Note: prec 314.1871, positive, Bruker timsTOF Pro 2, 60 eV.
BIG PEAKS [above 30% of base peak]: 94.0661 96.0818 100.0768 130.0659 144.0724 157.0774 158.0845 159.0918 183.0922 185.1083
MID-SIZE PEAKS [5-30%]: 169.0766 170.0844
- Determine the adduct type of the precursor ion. [M+H]+
- State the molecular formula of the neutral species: C18H23N3O2
- Structure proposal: COC(=O)CN1CCC(Nc2ccc(C)c3ncccc23)CC1
